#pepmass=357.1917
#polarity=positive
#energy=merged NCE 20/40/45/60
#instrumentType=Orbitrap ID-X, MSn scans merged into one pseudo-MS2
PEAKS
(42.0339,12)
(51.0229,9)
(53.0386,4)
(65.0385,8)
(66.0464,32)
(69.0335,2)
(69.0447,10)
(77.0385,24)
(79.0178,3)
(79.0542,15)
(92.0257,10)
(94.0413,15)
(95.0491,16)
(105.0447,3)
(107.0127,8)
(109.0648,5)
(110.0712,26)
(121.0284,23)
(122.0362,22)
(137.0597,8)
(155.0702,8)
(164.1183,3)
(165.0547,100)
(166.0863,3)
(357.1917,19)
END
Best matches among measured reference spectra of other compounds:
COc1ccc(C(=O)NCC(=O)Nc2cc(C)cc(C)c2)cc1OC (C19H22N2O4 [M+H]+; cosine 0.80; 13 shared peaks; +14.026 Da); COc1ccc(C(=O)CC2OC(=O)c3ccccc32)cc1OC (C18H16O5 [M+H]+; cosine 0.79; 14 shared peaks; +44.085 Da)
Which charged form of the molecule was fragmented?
[M+H]+
What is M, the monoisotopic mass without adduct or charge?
356.1848
Which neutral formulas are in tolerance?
C16H28ClF3N2O (+0.6 ppm), C17H26F2N4S (-0.6 ppm), C19H24N4O3 (-1.2 ppm), C13H29ClN4O5 (+5.0 ppm); 26 CHNOPSFCl formulas within 5 ppm
Assigned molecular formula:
C19H24N4O3
Annotate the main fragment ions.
165.0547 C9H9O3+; 122.0362 C7H6O2+; 121.0284 C7H5O2+; 110.0712 C5H8N3+; 95.0491 C6H7O+; 79.0542 C6H7+; 77.0385 C6H5+; 66.0464 C5H6+
Indicative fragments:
77.0385 = phenyl
Proposed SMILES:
COc1ccc(C(=O)N2CCC(Nc3ccnc(C)n3)CC2)cc1OC
